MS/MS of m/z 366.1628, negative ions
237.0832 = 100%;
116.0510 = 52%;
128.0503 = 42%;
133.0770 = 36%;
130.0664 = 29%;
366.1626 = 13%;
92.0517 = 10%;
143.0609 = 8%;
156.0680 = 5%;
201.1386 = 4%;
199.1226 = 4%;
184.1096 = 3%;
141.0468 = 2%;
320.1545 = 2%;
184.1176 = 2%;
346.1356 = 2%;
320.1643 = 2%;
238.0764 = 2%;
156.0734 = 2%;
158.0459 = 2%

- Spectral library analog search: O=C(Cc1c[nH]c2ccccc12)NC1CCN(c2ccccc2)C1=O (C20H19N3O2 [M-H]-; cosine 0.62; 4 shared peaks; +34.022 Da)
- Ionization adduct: [M-H]-
- Uncharged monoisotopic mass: 367.1696
- Formulas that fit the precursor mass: C21H22FN3O2 (+1.3 ppm), C16H28F2NO4P (-6.3 ppm), C10H22FN9O5 (-7.4 ppm); 61 CHNOPSFCl formulas within 10 ppm
- Formula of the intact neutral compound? C21H22FN3O2
- Key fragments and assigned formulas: 237.0832 C15H10FN2-; 156.0680 C10H8N2-; 143.0609 C9H7N2-; 128.0503 C9H6N-
- What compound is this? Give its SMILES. CC(C)C(NCc1cn(-c2ccccc2)nc1-c1ccc(F)cc1)C(=O)O
- MS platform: Bruker timsTOF Pro 2
- CE: 40 eV
- CCS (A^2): 195.8
